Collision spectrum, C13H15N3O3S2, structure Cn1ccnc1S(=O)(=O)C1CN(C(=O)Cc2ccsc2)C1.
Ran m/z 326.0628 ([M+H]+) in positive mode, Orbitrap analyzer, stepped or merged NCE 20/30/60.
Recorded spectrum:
185.038 (100, C7H9N2O2S+), 262.101 (80), 97.010 (73, C5H5S+), 202.065 (58, C7H12N3O2S+), 121.076 (54), 326.062 (44, C13H16N3O3S2+), 83.060 (30, C4H7N2+), 139.086 (28), 125.071 (26), 95.060 (23), 56.049 (13, C3H6N+), 138.102 (10), 96.068 (9), 109.076 (7), 106.052 (6), 97.076 (6), 228.044 (4, C8H10N3O3S+), 80.049 (4, C5H6N+), 81.033 (4, C5H5O+), 53.038 (4)
